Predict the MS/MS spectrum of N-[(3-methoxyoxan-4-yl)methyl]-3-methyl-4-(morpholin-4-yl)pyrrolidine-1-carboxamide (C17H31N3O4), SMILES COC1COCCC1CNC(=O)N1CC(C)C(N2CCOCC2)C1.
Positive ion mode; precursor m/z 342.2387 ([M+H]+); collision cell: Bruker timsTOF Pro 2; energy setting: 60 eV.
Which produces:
-----
x:155.0818 | h:72 | ann:C7H11N2O2+
x:154.1229 | h:12 | ann:C9H16NO+
x:129.1029 | h:12 | ann:C6H13N2O+
x:112.0759 | h:18 | ann:C6H10NO+
x:111.0553 | h:10 | ann:C5H7N2O+
x:100.0761 | h:100 | ann:C5H10NO+
x:98.0605 | h:13 | ann:C5H8NO+
x:86.0603 | h:10 | ann:C4H8NO+
x:84.0810 | h:22 | ann:C5H10N+
x:82.0650 | h:6 | ann:C5H8N+
x:70.0658 | h:9 | ann:C4H8N+
x:69.0451 | h:7 | ann:C3H5N2+
-----
